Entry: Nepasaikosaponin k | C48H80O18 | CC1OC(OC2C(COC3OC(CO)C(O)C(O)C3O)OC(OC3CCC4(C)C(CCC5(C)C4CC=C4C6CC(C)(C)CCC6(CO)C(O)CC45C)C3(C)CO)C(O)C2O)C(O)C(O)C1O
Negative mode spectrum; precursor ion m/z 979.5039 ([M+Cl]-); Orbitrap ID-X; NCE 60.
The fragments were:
59.013   74 <C2H3O2-> | 71.013   100 | 73.029   38 <C3H5O2-> | 85.029   58 | 89.024   59 <C3H5O3-> | 101.024   78 <C4H5O3-> | 113.024   36 <C5H5O3->
